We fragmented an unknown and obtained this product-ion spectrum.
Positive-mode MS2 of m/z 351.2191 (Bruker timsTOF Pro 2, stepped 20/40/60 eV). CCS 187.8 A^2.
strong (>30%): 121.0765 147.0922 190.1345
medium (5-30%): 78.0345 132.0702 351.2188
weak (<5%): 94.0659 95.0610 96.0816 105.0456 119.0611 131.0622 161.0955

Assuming [M+H]+, subtracting the adduct gives 351.2191 - 1.0073 = 350.2118 Da for the neutral.
Elemental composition C21H26N4O (+3.3 ppm, RDBE 11), picked from 26 formulas within 10 ppm.
Candidate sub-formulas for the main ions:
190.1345 C11H16N3+, loss of C10H11NO
147.0922 C9H11N2+, loss of C12H16N2O
132.0702 C8H8N2+, loss of C13H19N2O
121.0765 C7H9N2+, loss of C14H18N2O
119.0611 C7H7N2+, loss of C14H20N2O
78.0345 C5H4N+, loss of C16H23N3O
Identity: 2-[4-(pyridin-2-yl)piperazin-1-yl]-1-(1,2,3,4-tetrahydroquinolin-1-yl)propan-1-one, C21H26N4O, structure CC(C(=O)N1CCCc2ccccc21)N1CCN(c2ccccn2)CC1.
